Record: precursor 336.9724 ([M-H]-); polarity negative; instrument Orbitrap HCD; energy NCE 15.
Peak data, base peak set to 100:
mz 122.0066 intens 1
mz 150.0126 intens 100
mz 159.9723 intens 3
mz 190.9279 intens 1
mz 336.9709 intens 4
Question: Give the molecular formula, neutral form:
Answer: C13H8Cl2N4OS
Question: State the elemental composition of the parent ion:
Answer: C13H7Cl2N4OS-
Question: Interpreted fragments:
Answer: 150.0126 C6H4N3S-
Question: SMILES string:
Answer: O=C(Nc1ccc(Cl)c(Cl)c1)Nc1ccc2nnsc2c1
Question: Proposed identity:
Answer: BTdCPU
